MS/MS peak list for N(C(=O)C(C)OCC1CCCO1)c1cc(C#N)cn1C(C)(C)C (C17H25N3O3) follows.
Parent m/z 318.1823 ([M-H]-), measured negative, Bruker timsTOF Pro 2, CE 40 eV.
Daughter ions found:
strong (>30%): 106.0414 [C5H4N3-] 132.0207 [C6H2N3O-] 262.1200 [C13H16N3O3-]
medium (5-30%): 91.0306 [C5H3N2-] 105.0345 160.0516 [C8H6N3O-] 177.0541
weak (<5%): 176.0463 [C8H6N3O2-]
